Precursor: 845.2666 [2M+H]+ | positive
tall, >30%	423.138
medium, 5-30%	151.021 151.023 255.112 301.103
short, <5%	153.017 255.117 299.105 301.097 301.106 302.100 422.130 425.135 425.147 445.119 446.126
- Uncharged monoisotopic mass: 422.1300
- Neutral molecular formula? C23H22N2O4S
- Precursor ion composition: C46H45N4O8S2+
- SMILES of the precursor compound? COc1cc(NC(=O)c2cc3c(s2)CCC3)c(OC)cc1NC(=O)c1ccccc1
- Instrument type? Bruker timsTOF Pro 2
- CE: 40 eV
- CCS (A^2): 286.6
